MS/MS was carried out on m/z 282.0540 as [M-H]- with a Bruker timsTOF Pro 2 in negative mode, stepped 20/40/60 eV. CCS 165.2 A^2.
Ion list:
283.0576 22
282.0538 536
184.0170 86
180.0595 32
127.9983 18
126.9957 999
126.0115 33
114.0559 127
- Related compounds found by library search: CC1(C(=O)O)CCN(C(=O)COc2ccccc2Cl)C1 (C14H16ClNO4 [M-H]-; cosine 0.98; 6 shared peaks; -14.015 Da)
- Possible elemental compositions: C13H14ClNO4 (+0.5 ppm), C12H6FN7O (-1.8 ppm), C15H5N7 (+2.2 ppm), C9H10ClN7O2 (+10.0 ppm); 37 CHNOPSFCl formulas within 10 ppm
- Formula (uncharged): C13H14ClNO4
- Exercise: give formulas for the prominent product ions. 184.0170 C8H7ClNO2-, 180.0595 C10H11ClN-, 126.9957 C6H4ClO-, 114.0559 C5H8NO2-
- Translate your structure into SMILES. O=C(O)C1CCN(C(=O)COc2ccccc2Cl)C1
